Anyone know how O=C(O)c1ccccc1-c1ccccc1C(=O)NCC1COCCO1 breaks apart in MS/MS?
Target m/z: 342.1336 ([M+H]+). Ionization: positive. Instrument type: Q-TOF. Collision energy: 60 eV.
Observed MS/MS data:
[82.029]=2 C4H4NO+
[99.044]=9 C5H7O2+
[127.055]=5
[151.055]=25 C12H7+
[152.062]=100 C12H8+
[153.070]=96 C12H9+
[165.070]=6 C13H9+
[178.065]=8 C13H8N+
[179.049]=2 C13H7O+
[181.065]=39 C13H9O+
[193.066]=2 C14H9O+
[206.061]=3 C14H8NO+
CCS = 178.3
